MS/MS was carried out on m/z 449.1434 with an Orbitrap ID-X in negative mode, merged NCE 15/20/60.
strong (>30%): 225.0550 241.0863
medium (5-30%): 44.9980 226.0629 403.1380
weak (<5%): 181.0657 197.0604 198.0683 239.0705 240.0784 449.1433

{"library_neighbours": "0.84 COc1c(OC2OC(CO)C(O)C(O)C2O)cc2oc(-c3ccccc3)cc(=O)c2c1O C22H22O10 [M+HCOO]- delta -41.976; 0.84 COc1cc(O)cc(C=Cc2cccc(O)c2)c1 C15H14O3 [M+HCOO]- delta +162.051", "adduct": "[M+HCOO]-", "formula": "C21H24O8", "fragments": "403.1380 C21H23O8-; 241.0863 C15H13O3-; 240.0784 C15H12O3-; 239.0705 C15H11O3-; 226.0629 C14H10O3-; 225.0550 C14H9O3-; 197.0604 C13H9O2-; 44.9980 CHO2-", "rdbe": "10", "name": "Pinostilbenoside", "smiles": "COc1cc(O)cc(C=Cc2ccc(OC3OC(CO)C(O)C(O)C3O)cc2)c1"}
